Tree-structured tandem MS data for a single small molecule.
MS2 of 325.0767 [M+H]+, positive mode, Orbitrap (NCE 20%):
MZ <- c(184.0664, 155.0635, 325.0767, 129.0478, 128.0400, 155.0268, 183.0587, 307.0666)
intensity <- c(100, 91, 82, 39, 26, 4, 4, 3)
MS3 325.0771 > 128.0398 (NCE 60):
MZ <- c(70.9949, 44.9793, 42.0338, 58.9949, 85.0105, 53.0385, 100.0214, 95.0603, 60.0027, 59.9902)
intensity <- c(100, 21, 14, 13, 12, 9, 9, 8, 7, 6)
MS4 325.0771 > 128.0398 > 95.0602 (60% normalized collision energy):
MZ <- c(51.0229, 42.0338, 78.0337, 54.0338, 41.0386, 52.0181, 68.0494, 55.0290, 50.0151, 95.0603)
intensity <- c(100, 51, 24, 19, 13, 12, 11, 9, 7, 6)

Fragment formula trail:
C15H18ClN2O2S+ -(C10H10ClO2)-> C5H8N2S+ -(HS)-> C5H7N2+
FORMULA: C15H17ClN2O2S
SMILES: c1(OC(C)C(=O)Nc2nc(C)c(C)s2)ccc(Cl)cc1C
